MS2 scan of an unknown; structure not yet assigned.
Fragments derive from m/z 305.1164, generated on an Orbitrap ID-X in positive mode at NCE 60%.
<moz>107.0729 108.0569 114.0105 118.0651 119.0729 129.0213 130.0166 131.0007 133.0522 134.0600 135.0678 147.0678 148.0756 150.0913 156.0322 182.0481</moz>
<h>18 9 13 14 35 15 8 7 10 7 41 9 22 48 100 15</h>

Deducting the [M+H]+ adduct from the precursor gives 305.1164 - 1.0073 = 304.1091 Da.
Elemental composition C15H17ClN4O (+0.1 ppm, RDBE 9), picked from 24 formulas within 5 ppm.
Fragments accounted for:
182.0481 C8H9ClN3+, loss of C7H9NO
156.0322 C6H7ClN3+, loss of C9H11NO
150.0913 C9H12NO+, loss of C6H6ClN3
148.0756 C9H10NO+, loss of C6H8ClN3
119.0729 C8H9N+, loss of C7H9ClN3O
118.0651 C8H8N+, loss of C7H10ClN3O
107.0729 C7H9N+, loss of C8H9ClN3O
Interpreted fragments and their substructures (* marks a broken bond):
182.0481 *CCN(CC*)c1ncc(Cl)cn1
The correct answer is 5-chloro-2-[4-(3-methoxyphenyl)piperazin-1-yl]pyrimidine, C15H17ClN4O, SMILES COc1cccc(N2CCN(c3ncc(Cl)cn3)CC2)c1.
